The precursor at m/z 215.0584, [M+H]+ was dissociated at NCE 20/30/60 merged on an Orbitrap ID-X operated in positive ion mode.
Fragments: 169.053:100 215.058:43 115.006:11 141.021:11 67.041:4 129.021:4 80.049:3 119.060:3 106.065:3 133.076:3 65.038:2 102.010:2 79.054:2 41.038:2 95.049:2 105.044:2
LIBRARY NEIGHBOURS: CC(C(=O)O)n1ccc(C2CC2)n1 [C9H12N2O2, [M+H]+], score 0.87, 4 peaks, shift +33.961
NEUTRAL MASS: 214.0509
FORMULA: C9H11ClN2O2
SMILES: CC(C(=O)O)n1cc(Cl)c(C2CC2)n1
